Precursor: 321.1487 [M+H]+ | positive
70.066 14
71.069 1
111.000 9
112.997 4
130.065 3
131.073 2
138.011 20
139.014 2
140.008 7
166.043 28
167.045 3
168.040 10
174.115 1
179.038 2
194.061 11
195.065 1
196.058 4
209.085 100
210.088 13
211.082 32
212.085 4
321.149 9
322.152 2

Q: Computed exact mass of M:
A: 320.1404
Q: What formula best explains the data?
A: C16H21ClN4O
Q: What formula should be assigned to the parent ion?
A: C16H22ClN4O+
Q: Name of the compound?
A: 1-(3-chlorophenyl)-4-{[5-(propan-2-yl)-1,3,4-oxadiazol-2-yl]methyl}piperazine
Q: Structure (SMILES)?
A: CC(C)c1nnc(CN2CCN(c3cccc(Cl)c3)CC2)o1
Q: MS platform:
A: Bruker timsTOF Pro 2
Q: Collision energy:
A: stepped 20/40/60 eV
Q: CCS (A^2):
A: 176.9
